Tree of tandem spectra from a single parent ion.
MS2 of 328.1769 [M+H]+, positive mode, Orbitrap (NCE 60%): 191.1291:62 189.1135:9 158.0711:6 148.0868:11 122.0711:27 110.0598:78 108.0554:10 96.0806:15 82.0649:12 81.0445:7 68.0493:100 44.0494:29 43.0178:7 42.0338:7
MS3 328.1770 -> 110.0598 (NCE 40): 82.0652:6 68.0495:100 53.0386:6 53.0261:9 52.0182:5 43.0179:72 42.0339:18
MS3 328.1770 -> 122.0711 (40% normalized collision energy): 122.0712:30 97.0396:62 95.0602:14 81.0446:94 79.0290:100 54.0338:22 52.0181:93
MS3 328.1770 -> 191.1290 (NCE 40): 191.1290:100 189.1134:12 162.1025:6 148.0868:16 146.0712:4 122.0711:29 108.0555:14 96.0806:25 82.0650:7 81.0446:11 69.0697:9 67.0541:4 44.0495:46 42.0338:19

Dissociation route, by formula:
C17H22N5O2+ -(C11H14N4O)-> C6H8NO+
C17H22N5O2+ -(C11H14N2O2)-> C6H8N3+
C17H22N5O2+ -(C7H7NO2)-> C10H15N4+
FORMULA	C17H21N5O2
SMILES	Cc1noc(C)c1CC(=O)N1CC2CN(c3cnccn3)CC2C1
